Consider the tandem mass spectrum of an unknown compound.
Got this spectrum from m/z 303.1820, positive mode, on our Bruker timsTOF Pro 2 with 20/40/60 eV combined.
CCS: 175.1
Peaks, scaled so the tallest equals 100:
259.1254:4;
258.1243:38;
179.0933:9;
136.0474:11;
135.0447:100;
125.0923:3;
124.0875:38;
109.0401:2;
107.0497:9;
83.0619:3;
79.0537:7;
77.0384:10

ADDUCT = [M+H]+
FORMULA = C16H22N4O2
SMILES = Cc1ccc(C(=O)NCC(c2cnn(C)c2)N(C)C)c(O)c1
